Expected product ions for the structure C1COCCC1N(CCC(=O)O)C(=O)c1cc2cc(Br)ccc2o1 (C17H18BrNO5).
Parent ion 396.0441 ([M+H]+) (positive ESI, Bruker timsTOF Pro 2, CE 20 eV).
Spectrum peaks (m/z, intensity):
++ (5-30%): 85.0653 [C5H9O+] 222.9398 [C9H4BrO2+] 251.9654 [C10H7BrNO2+] 378.0346 [C17H17BrNO4+] 396.0448 [C17H19BrNO5+]. +++ (30-100%): 293.9764 [C12H9BrNO3+] 311.9869 [C12H11BrNO4+].
Collision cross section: 184.4
